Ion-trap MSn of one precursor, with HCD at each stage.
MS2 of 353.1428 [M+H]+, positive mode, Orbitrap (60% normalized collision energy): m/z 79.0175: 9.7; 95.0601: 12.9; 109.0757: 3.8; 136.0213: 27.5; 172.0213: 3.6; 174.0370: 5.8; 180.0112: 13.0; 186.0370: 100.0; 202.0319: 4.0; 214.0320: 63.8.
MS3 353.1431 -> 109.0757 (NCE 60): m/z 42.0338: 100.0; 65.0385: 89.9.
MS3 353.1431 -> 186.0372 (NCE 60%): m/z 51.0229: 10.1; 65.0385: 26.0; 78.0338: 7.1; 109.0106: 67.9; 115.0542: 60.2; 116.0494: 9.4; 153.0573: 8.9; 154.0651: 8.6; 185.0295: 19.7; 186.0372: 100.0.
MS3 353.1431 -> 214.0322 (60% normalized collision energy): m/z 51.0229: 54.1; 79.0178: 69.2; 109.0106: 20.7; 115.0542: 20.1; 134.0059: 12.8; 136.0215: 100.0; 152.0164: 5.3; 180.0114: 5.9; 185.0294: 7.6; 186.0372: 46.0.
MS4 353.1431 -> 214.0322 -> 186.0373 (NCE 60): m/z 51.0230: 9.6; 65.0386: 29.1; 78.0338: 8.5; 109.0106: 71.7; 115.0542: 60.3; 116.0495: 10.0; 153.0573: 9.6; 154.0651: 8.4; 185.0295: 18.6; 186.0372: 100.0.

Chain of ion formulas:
C19H21N4OS+ -(C13H12N2OS)-> C6H9N2+
C19H21N4OS+ -(C8H13N3O)-> C11H8NS+
C19H21N4OS+ -(C7H13N3)-> C12H8NOS+ -(CO)-> C11H8NS+
Write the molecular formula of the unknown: C19H20N4OS. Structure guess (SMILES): Cc1[nH]ncc1CCCNCc1ccc(-c2nc3ccccc3s2)o1.
